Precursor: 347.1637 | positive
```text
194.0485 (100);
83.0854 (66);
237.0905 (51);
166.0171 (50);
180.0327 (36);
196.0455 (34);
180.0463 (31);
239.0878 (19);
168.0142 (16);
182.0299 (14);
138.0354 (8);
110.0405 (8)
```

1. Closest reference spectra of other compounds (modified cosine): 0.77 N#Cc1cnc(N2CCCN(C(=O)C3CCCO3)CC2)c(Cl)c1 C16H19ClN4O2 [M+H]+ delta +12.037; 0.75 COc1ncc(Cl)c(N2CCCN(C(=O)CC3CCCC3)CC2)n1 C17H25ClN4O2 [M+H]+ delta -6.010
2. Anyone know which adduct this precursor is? [M+H]+
3. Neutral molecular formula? C18H23ClN4O
4. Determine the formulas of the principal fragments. 237.0905 C11H14ClN4+; 194.0485 C9H9ClN3+; 180.0327 C8H7ClN3+; 166.0171 C7H5ClN3+; 83.0854 C6H11+
5. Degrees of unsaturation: 9
6. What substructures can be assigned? amide, nitrile, pyridine, aryl chloride
7. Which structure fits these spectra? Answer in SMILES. N#Cc1cnc(N2CCCN(C(=O)CC3CCCC3)CC2)c(Cl)c1
8. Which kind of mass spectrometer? Bruker timsTOF Pro 2
9. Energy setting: 40 eV
10. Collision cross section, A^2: 180.7
